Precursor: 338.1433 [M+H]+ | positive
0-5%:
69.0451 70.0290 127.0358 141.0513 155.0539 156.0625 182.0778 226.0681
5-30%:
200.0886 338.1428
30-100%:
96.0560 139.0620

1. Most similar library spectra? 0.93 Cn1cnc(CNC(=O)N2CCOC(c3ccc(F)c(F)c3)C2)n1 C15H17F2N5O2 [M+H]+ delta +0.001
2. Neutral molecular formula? C15H17F2N5O2
3. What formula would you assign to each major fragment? 200.0886 C10H12F2NO+; 139.0620 C5H7N4O+; 96.0560 C4H6N3+
4. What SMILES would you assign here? Cn1ncnc1CNC(=O)N1CCOC(c2ccc(F)c(F)c2)C1
5. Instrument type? Bruker timsTOF Pro 2
6. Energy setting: stepped 20/40/60 eV
7. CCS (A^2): 176.1
